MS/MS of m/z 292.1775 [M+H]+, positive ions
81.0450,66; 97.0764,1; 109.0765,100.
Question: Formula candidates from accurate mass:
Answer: C14H21N5O2 (+2.4 ppm), C13H26ClN3O2 (-3.9 ppm), C9H21F4N5O (+6.9 ppm), C11H25N5O2S (-9.2 ppm); 9 CHNOPSFCl formulas within 10 ppm
Question: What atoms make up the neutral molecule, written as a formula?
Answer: C14H21N5O2
Question: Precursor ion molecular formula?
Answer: C14H22N5O2+
Question: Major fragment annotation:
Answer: 109.0765 C6H9N2+; 81.0450 C4H5N2+
Question: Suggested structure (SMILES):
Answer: CCn1nccc1CNCC1CCC(c2nc(C)no2)O1
Question: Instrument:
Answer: Bruker timsTOF Pro 2
Question: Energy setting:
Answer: 40 eV
Question: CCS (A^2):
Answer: 166.4
